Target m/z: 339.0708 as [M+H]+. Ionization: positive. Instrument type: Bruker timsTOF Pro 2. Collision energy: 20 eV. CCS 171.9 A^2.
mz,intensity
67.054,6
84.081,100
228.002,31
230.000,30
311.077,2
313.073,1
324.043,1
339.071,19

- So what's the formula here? C15H19BrN2O2
- Calculated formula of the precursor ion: C15H20BrN2O2+
- Assigned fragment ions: 228.002 C9H11BrNO+, 84.081 C5H10N+, 67.054 C5H7+
- Anyone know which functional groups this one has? amide, primary amine, benzene ring, aryl bromide
- Which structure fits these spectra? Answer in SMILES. NC(C(=O)N1CCOc2ccc(Br)cc2C1)C1CCC1
- What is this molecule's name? 2-amino-1-(7-bromo-2,3,4,5-tetrahydro-1,4-benzoxazepin-4-yl)-2-cyclobutylethan-1-one
